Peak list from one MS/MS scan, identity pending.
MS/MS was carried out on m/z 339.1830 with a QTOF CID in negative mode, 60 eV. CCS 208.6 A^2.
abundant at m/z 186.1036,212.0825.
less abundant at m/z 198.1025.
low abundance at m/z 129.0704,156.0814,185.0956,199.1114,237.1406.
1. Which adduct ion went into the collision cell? [M-H]-
2. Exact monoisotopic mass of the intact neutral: 340.1899
3. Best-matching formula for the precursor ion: C19H23N4O2-
4. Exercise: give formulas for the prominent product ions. 212.0825 C12H10N3O-, 198.1025 C12H12N3-, 186.1036 C11H12N3-
5. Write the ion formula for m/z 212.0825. C12H10N3O-
6. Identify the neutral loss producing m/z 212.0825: C7H13NO
7. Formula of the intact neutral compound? C19H24N4O2
8. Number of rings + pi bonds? 10
9. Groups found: amide; benzene ring; pyrrolidine; pyrazole
10. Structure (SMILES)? CCC(=O)N1CCC(C(=O)Nc2cc(-c3cc(C)cc(C)c3)n[nH]2)C1
